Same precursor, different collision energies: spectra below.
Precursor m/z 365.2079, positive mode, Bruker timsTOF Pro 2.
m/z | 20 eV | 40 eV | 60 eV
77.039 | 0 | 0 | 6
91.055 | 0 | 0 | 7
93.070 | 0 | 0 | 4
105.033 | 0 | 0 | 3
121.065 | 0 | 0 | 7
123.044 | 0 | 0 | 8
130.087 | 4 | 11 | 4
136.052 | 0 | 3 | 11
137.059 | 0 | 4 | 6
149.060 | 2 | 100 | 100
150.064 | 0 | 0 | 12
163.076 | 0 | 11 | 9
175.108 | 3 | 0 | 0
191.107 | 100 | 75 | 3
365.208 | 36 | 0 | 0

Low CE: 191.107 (C12H15O2+) most intense. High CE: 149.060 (C9H9O2+) most intense.
Adduct: [M+H]+
Fragments: 191.107 C12H15O2+, 163.076 C10H11O2+, 149.060 C9H9O2+, 136.052 C8H8O2+, 130.087 C6H12NO2+
Formula: C19H28N2O5
Smiles: CC(C)C(NC(=O)CN1CC(O)CC1CO)c1ccc2c(c1)OCCO2
